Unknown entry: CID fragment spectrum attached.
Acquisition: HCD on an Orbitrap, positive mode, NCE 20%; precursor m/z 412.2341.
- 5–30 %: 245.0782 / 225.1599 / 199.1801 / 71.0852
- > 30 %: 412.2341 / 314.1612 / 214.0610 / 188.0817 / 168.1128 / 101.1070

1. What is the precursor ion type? [M+H]+
2. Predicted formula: C22H29N5O3
3. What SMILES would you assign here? CCC(CC)C(=O)N1CCC(NC(=O)Nc2ccc(Oc3cccnc3)nc2)CC1
